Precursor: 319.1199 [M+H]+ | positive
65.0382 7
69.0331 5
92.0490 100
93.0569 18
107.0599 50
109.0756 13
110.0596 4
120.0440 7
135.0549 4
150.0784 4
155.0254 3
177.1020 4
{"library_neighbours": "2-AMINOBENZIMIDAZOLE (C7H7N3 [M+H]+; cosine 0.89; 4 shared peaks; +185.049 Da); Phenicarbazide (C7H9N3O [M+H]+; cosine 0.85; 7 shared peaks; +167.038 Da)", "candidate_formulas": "C13H17F3N4S (+0.1 ppm), C9H16FN8O2P (+2.6 ppm), C17H19ClN2O2 (-2.8 ppm), C9H21Cl2FN6O (-3.7 ppm); 32 CHNOPSFCl formulas within 5 ppm", "formula": "C17H19ClN2O2", "fragments": "177.1020 C10H13N2O+; 150.0784 C8H10N2O+; 120.0440 C7H6NO+; 109.0756 C6H9N2+; 107.0599 C6H7N2+; 93.0569 C6H7N+; 92.0490 C6H6N+; 69.0331 C4H5O+", "rdbe": "9", "groups": "amide; benzene ring; pyridine; aryl chloride", "name": "4-(4-chloro-2-methylphenoxy)-N-(pyridin-3-ylmethyl)butanamide", "smiles": "Cc1cc(Cl)ccc1OCCCC(=O)NCc1cccnc1", "instrument": "Orbitrap ID-X", "collision_energy": "NCE 60"}
